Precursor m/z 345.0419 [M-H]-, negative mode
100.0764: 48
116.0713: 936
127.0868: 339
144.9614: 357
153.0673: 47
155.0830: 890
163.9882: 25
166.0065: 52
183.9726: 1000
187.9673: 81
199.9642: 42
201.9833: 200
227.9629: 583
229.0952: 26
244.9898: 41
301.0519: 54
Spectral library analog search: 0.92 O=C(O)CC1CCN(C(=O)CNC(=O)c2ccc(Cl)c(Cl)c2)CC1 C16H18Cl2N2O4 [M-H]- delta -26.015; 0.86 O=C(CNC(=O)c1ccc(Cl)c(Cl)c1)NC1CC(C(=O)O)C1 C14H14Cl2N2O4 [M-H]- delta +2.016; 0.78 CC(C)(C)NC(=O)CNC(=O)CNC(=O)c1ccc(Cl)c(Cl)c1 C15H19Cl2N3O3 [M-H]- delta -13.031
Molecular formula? C14H16Cl2N2O4
Major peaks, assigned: 227.9629 C9H4Cl2NO2-, 183.9726 C8H4Cl2N-, 155.0830 C7H11N2O2-, 144.9614 C6H3Cl2-, 116.0713 C5H10NO2-
Please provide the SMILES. c1cc(Cl)c(Cl)cc1C(=O)NCC(=O)NC(C(=O)O)C(C)C
Instrument: Bruker timsTOF Pro 2
Collision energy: 40 eV
Collision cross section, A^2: 179.2
